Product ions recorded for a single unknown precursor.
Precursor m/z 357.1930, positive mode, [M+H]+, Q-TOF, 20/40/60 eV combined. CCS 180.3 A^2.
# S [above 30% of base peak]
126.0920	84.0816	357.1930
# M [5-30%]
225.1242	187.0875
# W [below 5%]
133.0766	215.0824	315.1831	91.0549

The [M+H]+ assignment implies a neutral mass of 357.1930 - 1.0073 = 356.1857 Da.
Of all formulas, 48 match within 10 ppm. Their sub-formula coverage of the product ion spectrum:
C12H24N10OS +0.6 ppm, 100%
C19H24N4O3 +2.5 ppm, 100%
C14H22F2N8O -7.7 ppm, 100%
Fragment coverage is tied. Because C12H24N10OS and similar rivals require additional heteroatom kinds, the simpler C19H24N4O3 is chosen (+2.5 ppm; RDBE 10).
Major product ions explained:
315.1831 C17H23N4O2+, loss of ketene (C2H2O)
215.0824 C12H11N2O2+, loss of C7H14N2O
187.0875 C11H11N2O+, loss of C8H14N2O2
133.0766 C8H9N2+, loss of C11H16N2O3
126.0920 C7H12NO+, loss of C12H13N3O2
84.0816 C5H10N+, loss of C14H15N3O3; tetrahydropyridinium (piperidine type)
Fragment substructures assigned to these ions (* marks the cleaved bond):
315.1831 *N1CCC(NC(=O)CCc2nc(-c3ccc(C)cc3)no2)CC1
215.0824 *C(=O)CCc1nc(-c2ccc(C)cc2)no1
187.0875 *CCc1nc(-c2ccc(C)cc2)no1
126.0920 *C1CCN(C(C)=O)CC1
The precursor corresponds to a C19H24N4O3 species with structure CC(=O)N1CCC(NC(=O)CCc2nc(-c3ccc(C)cc3)no2)CC1.
